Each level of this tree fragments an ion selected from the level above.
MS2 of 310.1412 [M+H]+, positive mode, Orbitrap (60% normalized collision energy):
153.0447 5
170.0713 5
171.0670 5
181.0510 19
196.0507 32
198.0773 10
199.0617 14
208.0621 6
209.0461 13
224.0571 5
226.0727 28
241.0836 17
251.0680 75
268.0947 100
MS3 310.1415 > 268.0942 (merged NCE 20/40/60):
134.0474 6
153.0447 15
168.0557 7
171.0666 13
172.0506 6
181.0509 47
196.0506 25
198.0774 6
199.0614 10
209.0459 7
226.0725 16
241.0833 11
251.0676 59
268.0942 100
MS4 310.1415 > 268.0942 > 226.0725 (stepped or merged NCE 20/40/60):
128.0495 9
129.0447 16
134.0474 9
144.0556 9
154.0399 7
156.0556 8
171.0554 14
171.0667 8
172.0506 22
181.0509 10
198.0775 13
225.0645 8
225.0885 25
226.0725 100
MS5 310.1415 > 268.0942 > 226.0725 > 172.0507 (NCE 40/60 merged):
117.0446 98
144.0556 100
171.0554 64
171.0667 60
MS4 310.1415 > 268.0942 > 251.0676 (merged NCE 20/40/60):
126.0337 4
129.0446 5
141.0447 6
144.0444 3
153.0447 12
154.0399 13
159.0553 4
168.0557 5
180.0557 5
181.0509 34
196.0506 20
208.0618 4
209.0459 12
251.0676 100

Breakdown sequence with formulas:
C15H16N7O+ -(C3H6)-> C12H10N7O+ -(CH2N2)-> C11H8N5O+ -(C2H2N2)-> C9H6N3O+
C15H16N7O+ -(C3H6)-> C12H10N7O+ -(H3N)-> C12H7N6O+
{"formula": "C15H15N7O", "class": "Organoheterocyclic compounds / Benzoxazoles", "smiles": "CC(C)n1nc(-c2ccc3oc(N)nc3c2)c2c(N)ncnc21", "name": "Sapanisertib"}
